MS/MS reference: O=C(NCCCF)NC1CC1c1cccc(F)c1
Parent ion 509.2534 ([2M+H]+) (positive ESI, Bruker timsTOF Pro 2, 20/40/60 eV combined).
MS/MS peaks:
109.045:123 115.055:38 135.061:205[C9H8F+] 152.088:999 255.131:379[C13H17F2N2O+]
Ion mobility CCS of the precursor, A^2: 223.7
